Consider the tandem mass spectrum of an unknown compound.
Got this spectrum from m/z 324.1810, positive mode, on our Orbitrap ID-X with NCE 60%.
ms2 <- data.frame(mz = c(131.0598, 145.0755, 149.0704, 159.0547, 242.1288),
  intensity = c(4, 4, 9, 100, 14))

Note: [M+H]+ assumed; M = 324.1810 - 1.0073 = 323.1737 Da.
Considering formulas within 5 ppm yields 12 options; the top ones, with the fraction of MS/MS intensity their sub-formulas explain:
C10H25N7O3S -0.7 ppm, 10%
C13H21F4N5 +1.3 ppm, 0%
C18H21N5O -2.7 ppm, 100%
C10H23ClFN9 -3.6 ppm, 94%
C11H26N5O4P +4.6 ppm, 10%
Fragment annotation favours C18H21N5O, with a -2.7 ppm error and RDBE of 11.
The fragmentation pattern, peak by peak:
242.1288 C14H16N3O+, loss of C4H6N2
159.0547 C9H7N2O+, loss of C9H15N3
149.0704 C8H9N2O+, loss of C10H13N3
145.0755 C9H9N2+, loss of C9H13N3O
131.0598 C8H7N2+, loss of C10H15N3O
Rough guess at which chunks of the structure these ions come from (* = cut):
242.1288 *CC1CCCN1C(=O)c1ccc2c(c1)ncn2C
159.0547 *C(=O)c1ccc2c(c1)ncn2C
131.0598 *c1ccc2c(c1)ncn2C
Final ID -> c1c(C(=O)N2CCCC2Cn2ccnc2C)ccc2c1ncn2C | C18H21N5O
